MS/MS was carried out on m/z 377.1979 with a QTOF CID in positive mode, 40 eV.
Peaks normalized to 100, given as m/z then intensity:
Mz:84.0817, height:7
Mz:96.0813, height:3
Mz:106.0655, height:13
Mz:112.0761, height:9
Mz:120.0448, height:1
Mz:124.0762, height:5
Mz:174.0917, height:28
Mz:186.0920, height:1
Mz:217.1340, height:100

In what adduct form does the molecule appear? [M+H]+
Assign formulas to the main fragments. 217.1340 C13H17N2O+, 174.0917 C11H12NO+, 112.0761 C6H10NO+, 106.0655 C7H8N+, 84.0817 C5H10N+
Substructure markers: 84.0817 = tetrahydropyridinium (piperidine type)
So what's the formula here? C22H24N4O2
Equivalents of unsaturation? 13
Known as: 1-{[3-(2-methylphenyl)-1,2,4-oxadiazol-5-yl]methyl}-N-phenylpiperidine-3-carboxamide
Proposed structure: C1CC(C(=O)Nc2ccccc2)CN(Cc2nc(-c3ccccc3C)no2)C1
